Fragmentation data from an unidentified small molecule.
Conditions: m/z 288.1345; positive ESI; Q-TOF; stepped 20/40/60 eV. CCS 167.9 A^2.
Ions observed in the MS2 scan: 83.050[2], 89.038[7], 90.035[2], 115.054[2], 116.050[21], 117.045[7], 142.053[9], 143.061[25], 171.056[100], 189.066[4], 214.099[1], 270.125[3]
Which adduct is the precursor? [M+H]+. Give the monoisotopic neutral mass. 287.1270. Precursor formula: C15H18N3O3+. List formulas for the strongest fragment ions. 171.056 C10H7N2O+; 143.061 C9H7N2+; 142.053 C9H6N2+; 116.050 C8H6N+; 89.038 C7H5+. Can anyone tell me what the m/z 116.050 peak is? C8H6N+. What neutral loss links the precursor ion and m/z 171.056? C5H11NO2. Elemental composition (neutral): C15H17N3O3. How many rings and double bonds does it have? 9. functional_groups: carboxylic acid, amide, benzene ring, pyrazole. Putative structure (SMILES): CC(NC(=O)c1ccc(-n2cccn2)cc1)C(C)C(=O)O.
